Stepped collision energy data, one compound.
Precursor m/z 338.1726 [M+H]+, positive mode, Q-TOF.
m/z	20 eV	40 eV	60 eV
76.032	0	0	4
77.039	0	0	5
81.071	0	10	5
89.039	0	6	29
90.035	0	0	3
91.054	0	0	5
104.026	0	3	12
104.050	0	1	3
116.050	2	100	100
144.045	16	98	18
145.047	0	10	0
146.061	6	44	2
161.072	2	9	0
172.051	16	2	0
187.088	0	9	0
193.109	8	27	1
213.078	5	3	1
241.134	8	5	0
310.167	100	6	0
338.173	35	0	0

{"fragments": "193.109 C9H13N4O+; 172.051 C9H6N3O+; 146.061 C9H8NO+; 144.045 C9H6NO+; 116.050 C8H6N+; 89.039 C7H5+", "formula": "C17H19N7O", "smiles": "O=C(c1ccccc1-n1ccnn1)N1CCCC(Cn2cncn2)C1"}
